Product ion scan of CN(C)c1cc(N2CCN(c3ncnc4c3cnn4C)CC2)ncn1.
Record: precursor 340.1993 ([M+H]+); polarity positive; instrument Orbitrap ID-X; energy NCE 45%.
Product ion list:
95.0603/0.02
165.1134/1.00 C8H13N4+
176.0930/0.98 C8H10N5+
191.1290/0.37 C10H15N4+
202.1087/0.79 C10H12N5+
297.1572/0.02 C14H17N8+
340.1988/0.06 C16H22N9+
